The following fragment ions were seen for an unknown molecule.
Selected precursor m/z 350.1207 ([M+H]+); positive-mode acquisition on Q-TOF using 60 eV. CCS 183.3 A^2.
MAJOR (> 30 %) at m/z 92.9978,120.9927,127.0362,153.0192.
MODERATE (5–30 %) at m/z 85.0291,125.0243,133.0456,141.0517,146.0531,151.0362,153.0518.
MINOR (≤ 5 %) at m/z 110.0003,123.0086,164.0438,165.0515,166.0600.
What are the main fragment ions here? 153.0518 C9H7F2+; 153.0192 C7H5O4+; 151.0362 C9H5F2+; 127.0362 C7H5F2+; 85.0291 C4H5O2+. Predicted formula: C18H17F2NO4. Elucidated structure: COC(=O)c1coc(C(=O)N2CCC(c3ccc(F)c(F)c3)CC2)c1.
